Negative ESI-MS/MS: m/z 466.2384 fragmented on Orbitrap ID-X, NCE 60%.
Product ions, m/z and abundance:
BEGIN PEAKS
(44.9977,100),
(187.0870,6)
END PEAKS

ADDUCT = [M+HCOO]-
NEUTRAL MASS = 421.2399
FORMULA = C22H35N3O3S
FRAGMENTS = 187.0870 C11H11N2O-
RDBE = 7
SMILES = CC1CCN(C(CNC(=O)c2ccc3c(c2)CCCN3S(C)(=O)=O)C(C)C)CC1
